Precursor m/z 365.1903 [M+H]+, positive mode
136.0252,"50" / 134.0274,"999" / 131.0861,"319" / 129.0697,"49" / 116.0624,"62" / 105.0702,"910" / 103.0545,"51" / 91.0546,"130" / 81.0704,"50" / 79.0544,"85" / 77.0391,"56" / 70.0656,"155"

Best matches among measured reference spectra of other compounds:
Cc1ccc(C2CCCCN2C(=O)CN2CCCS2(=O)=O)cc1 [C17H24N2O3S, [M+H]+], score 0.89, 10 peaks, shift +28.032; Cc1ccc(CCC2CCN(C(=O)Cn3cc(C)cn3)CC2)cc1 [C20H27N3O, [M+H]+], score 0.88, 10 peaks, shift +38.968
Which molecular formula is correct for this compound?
C19H28N2O3S
Diagnostic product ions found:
91.0546 = benzyl/tropylium; 77.0391 = phenyl
Best-matching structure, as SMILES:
Cc1cccc(C2CCCCCN2C(=O)CCN2CCCS2(=O)=O)c1
Which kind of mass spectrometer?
Bruker timsTOF Pro 2
Which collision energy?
60 eV
Collision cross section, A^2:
184.6
